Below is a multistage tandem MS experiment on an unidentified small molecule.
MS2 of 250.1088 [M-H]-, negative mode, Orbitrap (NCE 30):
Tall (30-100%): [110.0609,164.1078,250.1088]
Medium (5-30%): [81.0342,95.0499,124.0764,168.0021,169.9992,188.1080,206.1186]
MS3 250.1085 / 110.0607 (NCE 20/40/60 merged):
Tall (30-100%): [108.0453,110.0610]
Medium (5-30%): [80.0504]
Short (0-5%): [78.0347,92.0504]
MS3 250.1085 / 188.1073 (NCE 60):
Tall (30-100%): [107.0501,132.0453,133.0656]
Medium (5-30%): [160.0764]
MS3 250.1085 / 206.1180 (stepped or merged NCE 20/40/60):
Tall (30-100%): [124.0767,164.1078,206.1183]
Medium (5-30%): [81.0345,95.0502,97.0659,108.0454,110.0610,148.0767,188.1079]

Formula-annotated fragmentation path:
C13H16NO4-, minus C7H8O3 gives C6H8NO-
C13H16NO4-, minus CH2O3 gives C12H14NO-
C13H16NO4-, minus CO2 gives C12H16NO2-
1. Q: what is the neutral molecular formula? C13H17NO4
2. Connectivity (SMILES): Cc1cc(C)c(C(=O)N2CCCCC2C(=O)O)o1
